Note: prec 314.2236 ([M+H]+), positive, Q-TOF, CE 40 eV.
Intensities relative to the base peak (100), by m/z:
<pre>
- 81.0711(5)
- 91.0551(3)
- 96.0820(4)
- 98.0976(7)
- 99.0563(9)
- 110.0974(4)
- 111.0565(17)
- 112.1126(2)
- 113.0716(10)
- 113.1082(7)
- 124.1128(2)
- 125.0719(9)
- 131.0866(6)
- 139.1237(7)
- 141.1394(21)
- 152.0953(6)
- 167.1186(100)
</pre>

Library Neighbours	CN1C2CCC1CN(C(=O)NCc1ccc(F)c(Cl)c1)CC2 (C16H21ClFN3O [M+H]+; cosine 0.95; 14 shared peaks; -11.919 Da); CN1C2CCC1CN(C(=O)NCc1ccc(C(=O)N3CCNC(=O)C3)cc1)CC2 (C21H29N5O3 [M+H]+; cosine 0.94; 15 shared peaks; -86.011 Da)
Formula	C19H27N3O
Smiles	CN1C2CCC1CN(C(=O)NC1CC(c3ccccc3)C1)CC2
